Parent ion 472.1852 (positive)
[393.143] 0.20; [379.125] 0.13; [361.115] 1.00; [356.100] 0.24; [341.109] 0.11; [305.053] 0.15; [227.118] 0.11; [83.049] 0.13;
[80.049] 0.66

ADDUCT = [M+H]+
FORMULA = C25H24F3N3O3
PRECURSOR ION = C25H25F3N3O3+
SMILES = COC(=O)C1=C(N)N(c2cccc(C(F)(F)F)c2)C2=C(C(=O)CC(C)(C)C2)C1c1cccnc1
INSTRUMENT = Orbitrap ID-X
COLLISION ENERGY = NCE 60%
